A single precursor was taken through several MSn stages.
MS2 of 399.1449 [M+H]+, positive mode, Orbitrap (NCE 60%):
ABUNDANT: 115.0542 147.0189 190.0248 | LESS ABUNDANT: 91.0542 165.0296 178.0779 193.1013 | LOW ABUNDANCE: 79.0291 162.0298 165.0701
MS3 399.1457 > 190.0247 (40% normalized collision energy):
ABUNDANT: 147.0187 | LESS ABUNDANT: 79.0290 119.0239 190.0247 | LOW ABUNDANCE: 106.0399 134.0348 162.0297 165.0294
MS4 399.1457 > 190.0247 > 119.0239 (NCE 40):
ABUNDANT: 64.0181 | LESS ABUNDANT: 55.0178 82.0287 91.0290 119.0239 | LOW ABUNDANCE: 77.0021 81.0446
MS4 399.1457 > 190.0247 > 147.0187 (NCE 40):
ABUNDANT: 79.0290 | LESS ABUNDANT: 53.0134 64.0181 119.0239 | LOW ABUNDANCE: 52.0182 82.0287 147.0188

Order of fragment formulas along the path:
C23H19N4O3+ -(C15H15N)-> C8H4N3O3+ -(CHNO)-> C7H3N2O2+
1. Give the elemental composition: C23H18N4O3
2. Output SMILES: O=C(c1cnc2[nH]c(=O)[nH]c(=O)c2c1)N1Cc2ccccc2C(c2ccccc2)C1
